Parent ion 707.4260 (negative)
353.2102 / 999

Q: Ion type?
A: [2M-H]-
Q: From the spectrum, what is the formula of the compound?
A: C19H26N6O
Q: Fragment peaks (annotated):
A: 353.2102 C19H25N6O-
Q: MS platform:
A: Bruker timsTOF Pro 2
Q: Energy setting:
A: 20 eV
Q: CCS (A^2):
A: 266.2
